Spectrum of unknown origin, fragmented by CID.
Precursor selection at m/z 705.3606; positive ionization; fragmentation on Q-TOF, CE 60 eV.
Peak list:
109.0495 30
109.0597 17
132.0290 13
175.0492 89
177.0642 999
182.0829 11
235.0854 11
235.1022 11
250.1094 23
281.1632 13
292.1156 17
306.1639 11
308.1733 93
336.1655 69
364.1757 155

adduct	[2M+Na]+
precursor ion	C36H46N10NaO4+
formula	C18H23N5O2
smiles	Cc1ccccc1C1CCN(C(=O)c2cn(CC(=O)N(C)C)nn2)C1
